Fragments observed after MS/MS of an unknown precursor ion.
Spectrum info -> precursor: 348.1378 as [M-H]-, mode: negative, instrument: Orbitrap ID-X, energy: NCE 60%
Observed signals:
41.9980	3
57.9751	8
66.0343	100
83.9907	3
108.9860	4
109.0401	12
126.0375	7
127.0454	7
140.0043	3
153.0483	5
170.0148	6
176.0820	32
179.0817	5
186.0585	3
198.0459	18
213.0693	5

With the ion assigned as [M-H]-, the free molecule has mass 348.1378 + 1.0073 = 349.1451.
5 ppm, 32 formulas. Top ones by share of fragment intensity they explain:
C11H24N7O2PS +0.3 ppm, 100%
C10H20FN9O2S +1.7 ppm, 100%
C17H23N3O3S -2.7 ppm, 100%
Candidate C17H23N3O3S preferred (-2.7 ppm, RDBE 8); candidates such as C11H24N7O2PS achieve the same coverage only with more heteroatom kinds.
Fragment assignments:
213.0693 C9H13N2O2S-, loss of C8H9NO
198.0459 C8H10N2O2S-, loss of C9H12NO
170.0148 C6H6N2O2S-, loss of C11H16NO
153.0483 C7H9N2S-, loss of C10H13NO3
66.0343 C4H4N-, loss of C13H18N2O3S
Structure: O(C)C(=O)c1nc(NC(=O)CCCn2cccc2)sc1CC(C)C (C17H23N3O3S).
